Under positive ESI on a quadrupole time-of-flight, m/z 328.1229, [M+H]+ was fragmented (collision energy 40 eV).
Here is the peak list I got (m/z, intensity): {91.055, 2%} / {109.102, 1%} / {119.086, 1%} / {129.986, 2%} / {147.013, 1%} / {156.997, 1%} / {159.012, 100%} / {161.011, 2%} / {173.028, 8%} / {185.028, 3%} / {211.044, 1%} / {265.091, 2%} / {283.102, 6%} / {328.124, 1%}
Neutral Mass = 327.1150
Precursor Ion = C15H20ClFN3O2+
Fragments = 283.102 C14H17ClFN2O+, 185.028 C8H7ClFN2+, 173.028 C7H7ClFN2+, 159.012 C6H5ClFN2+
Neutral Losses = CH3NO (formamide (or NH3 + CO)) to 283.102
Formula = C15H19ClFN3O2
Rdbe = 7
Groups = amide, aniline nitrogen, pyridine, piperidine, aryl fluoride, aryl chloride
Smiles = NC(=O)C1CCC(C2CCN(c3ncc(Cl)cc3F)CC2)O1
